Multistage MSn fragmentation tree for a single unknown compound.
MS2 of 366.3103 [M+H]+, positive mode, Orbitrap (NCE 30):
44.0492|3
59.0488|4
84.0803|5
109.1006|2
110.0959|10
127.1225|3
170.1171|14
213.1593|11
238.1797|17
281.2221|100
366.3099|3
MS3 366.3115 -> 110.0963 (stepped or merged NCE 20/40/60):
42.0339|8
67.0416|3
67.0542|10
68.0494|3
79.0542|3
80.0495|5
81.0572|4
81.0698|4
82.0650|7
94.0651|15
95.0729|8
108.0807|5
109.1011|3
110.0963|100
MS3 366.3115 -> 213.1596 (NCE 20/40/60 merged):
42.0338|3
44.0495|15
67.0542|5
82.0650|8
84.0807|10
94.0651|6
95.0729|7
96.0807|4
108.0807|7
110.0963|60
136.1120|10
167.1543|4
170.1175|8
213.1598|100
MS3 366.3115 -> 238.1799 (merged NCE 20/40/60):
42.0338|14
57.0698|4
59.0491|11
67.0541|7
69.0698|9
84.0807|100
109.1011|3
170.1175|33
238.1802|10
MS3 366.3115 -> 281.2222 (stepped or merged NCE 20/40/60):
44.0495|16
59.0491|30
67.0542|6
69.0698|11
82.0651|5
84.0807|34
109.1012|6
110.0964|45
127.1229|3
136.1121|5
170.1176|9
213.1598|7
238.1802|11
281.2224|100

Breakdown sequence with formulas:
C21H40N3O2+ -(C14H28N2O2)-> C7H12N+
C21H40N3O2+ -(C10H19N)-> C11H21N2O2+
C21H40N3O2+ -(C7H16N2)-> C14H24NO2+
C21H40N3O2+ -(C5H11N)-> C16H29N2O2+
Q: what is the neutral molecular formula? C21H39N3O2. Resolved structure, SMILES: CCC(OC1CCCC1)C(=O)NCC1(N2CCCCC2)CCN(C)CC1.
